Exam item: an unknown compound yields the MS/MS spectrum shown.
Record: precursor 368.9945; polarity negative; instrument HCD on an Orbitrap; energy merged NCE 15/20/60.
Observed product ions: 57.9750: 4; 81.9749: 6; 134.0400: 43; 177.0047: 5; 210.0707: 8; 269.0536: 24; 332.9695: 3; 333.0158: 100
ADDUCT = [M+Cl]-
FORMULA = C15H11FN2O2S2
SMILES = NS(=O)(=O)c1ccc(-c2sncc2-c2ccc(F)cc2)cc1
